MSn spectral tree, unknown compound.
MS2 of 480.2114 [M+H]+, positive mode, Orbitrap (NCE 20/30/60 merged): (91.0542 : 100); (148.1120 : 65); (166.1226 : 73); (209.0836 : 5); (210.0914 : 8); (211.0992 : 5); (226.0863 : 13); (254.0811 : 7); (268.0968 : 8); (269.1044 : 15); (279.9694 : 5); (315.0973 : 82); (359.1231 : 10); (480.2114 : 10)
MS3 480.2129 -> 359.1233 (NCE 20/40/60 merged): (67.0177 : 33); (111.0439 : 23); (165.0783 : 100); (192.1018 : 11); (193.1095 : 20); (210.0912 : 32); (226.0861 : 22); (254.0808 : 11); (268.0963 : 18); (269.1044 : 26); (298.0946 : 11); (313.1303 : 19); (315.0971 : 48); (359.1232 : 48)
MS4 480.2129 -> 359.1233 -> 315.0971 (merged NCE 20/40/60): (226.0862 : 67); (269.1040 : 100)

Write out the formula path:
C26H30N3O6+ -(C8H11N)-> C18H19N2O6+ -(C2H4O)-> C16H15N2O5+
{"formula": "C26H29N3O6", "smiles": "COC(=O)C1=C(C)NC(C)=C(C(=O)OCCN(C)Cc2ccccc2)C1c1cccc([N+](=O)[O-])c1", "name": "Nicardipine"}
